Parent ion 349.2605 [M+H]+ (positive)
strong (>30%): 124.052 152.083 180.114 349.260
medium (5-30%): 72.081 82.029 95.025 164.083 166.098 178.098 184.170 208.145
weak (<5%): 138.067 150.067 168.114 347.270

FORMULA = C19H32N4O2
FRAGMENTS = 184.170 C11H22NO+, 180.114 C9H14N3O+, 152.083 C7H10N3O+, 124.052 C5H6N3O+, 72.081 C4H10N+
SMILES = CCOc1ccnc(N2CCCN(CC(O)C3CCCCC3)CC2)n1
NAME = 1-cyclohexyl-2-[4-(4-ethoxypyrimidin-2-yl)-1,4-diazepan-1-yl]ethan-1-ol
INSTRUMENT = Bruker timsTOF Pro 2
COLLISION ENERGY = 20/40/60 eV combined
CCS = 189.4
